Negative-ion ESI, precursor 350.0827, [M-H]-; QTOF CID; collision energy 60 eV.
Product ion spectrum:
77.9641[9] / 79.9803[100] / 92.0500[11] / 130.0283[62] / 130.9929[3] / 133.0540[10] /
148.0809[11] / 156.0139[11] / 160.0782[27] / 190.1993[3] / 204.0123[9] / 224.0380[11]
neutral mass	351.0889
precursor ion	C15H16N3O5S-
fragments	224.0380 C10H10NO3S-, 160.0782 C10H10NO-, 156.0139 C6H6NO2S-, 92.0500 C6H6N-, 79.9803 H2NO2S-
formula	C15H17N3O5S
rdbe	9
groups	amide; imide; sulfonamide; benzene ring
name	N-cyclopropyl-3-[(1-methyl-2,5-dioxopyrrolidin-3-yl)sulfamoyl]benzamide
smiles	CN1C(=O)CC(NS(=O)(=O)c2cccc(C(=O)NC3CC3)c2)C1=O
